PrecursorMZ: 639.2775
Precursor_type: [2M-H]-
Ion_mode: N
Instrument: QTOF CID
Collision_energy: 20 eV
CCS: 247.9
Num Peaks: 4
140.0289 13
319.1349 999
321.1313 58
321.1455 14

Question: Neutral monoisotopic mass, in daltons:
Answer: 320.1419
Question: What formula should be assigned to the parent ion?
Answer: C28H39N12O2S2-
Question: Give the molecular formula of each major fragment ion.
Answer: 319.1349 C14H19N6OS-
Question: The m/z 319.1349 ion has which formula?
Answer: C14H19N6OS-
Question: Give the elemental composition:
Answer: C14H20N6OS
Question: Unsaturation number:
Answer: 8
Question: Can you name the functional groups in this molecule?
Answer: urea, pyrazole
Question: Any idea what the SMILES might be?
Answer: c1(NC(=O)NC(CC)c2cnn(CC)c2)nnc(C2CC2)s1
